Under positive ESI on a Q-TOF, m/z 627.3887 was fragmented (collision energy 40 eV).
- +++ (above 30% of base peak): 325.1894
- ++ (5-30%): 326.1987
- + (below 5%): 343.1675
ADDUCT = [2M+Na]+
NEUTRAL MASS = 302.1994
FORMULA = C18H26N2O2
FRAGMENTS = 325.1894 C18H26N2NaO2+
